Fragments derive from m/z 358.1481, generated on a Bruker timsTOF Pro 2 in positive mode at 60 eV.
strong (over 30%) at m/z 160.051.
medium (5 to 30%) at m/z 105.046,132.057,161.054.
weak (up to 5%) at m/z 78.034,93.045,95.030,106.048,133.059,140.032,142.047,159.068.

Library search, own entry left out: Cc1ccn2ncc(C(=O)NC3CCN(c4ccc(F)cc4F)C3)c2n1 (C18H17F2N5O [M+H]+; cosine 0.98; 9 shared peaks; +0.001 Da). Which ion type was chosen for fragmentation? [M+H]+. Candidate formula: C18H17F2N5O. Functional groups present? amide; aniline nitrogen; benzene ring; pyrrolidine; pyrazole; pyrimidine; aryl fluoride. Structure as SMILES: Cc1ccn2ncc(C(=O)NC3CCN(c4c(F)cccc4F)C3)c2n1.
